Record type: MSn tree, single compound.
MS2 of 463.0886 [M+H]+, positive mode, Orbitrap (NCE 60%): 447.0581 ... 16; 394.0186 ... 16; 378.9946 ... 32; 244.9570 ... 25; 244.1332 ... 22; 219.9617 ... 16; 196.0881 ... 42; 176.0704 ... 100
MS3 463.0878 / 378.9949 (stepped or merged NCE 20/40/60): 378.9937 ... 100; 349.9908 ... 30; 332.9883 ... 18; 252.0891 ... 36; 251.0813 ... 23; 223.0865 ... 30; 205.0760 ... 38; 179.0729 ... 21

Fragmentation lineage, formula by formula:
C21H24IN2O2+, minus C6H12 gives C15H12IN2O2+
Provide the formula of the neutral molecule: C21H23IN2O2
Molecular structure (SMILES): COc1cc2c(cc1OC)C(Nc1ccc(I)cc1)=NC1(CCCC1)C2
